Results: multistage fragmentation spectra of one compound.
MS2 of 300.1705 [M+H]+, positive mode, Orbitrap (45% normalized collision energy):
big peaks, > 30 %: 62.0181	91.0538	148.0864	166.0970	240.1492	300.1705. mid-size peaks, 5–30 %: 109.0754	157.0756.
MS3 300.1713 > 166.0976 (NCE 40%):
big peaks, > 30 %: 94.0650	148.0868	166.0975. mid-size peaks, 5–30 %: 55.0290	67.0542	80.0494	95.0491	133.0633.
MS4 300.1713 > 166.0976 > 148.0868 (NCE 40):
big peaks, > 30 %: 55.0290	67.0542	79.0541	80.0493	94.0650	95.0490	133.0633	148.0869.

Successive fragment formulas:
C17H22N3O2+ -(C9H10O)-> C8H12N3O+ -(H2O)-> C8H10N3+
formula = C17H21N3O2
smiles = COC(=O)C1CCc2nnc(Cc3ccccc3C)n2CC1
